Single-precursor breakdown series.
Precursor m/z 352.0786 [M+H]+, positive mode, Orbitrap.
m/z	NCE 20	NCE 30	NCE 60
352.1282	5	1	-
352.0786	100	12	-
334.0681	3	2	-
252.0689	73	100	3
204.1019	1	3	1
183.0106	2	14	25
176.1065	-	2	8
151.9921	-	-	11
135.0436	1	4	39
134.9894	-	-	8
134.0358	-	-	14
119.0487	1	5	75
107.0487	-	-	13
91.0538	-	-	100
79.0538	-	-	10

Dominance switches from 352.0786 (C15H18N3O3S2+) to 91.0538 (C7H7+) across the collision energy range.
1. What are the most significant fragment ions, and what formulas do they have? 252.0689 C12H14NO3S+; 183.0106 C8H7O3S+; 119.0487 C8H7O+; 91.0538 C7H7+
2. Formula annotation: C15H17N3O3S2
3. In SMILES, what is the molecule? Cc1ccc(C(=O)Nc2nccs2)cc1S(=O)(=O)N1CCCC1
4. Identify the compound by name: 4-methyl-3-(1-pyrrolidinylsulfonyl)-N-(1,3-thiazol-2-yl)benzamide
